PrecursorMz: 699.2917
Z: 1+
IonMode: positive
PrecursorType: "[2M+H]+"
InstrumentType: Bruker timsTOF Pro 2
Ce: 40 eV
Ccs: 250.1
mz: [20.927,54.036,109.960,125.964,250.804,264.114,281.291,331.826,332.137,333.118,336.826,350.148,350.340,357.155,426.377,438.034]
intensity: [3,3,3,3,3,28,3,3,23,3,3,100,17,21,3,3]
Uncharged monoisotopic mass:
349.1426
Which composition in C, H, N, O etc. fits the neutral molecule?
C20H19N3O3
What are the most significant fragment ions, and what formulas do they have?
350.148 C20H20N3O3+; 264.114 C16H14N3O+
Structure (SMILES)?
COC(C)C(=O)Nc1cccc(NC(=O)c2ccc3ccccc3n2)c1
Identify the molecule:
N-[3-(2-methoxypropanamido)phenyl]quinoline-2-carboxamide
